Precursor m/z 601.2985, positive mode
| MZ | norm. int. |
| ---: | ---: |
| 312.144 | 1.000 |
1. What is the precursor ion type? [2M+Na]+
2. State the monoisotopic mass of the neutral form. 289.1539
3. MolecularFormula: C14H19N5O2
4. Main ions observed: 312.144 C14H19N5NaO2+
5. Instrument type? Bruker timsTOF Pro 2
6. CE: 20/40/60 eV combined
7. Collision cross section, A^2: 245.6
